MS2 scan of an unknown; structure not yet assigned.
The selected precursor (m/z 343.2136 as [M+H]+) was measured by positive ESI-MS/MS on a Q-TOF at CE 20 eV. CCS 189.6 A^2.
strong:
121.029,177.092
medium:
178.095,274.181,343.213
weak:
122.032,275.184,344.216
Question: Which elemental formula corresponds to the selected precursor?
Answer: C19H27N4O2+
Question: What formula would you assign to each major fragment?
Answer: 274.181 C17H24NO2+; 177.092 C11H13O2+; 121.029 C7H5O2+
Question: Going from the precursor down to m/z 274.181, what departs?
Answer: C2H3N3
Question: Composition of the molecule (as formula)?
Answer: C19H26N4O2
Question: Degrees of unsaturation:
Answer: 9
Question: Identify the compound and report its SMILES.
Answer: CCC(C)Oc1ccc(C(=O)N2CCCC(Cn3ccnn3)C2)cc1
